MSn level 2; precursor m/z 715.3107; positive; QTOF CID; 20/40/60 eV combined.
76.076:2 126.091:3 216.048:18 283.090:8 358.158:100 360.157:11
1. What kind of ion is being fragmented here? [2M+H]+
2. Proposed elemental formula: C19H23N3O2S
3. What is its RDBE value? 10
4. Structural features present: amide; tertiary amine; benzene ring; morpholine; pyrrolidine; thiazole
5. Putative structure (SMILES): Cc1ccc(-c2nc(C(=O)N3CC4OCCN(C)C4C3)cs2)c(C)c1
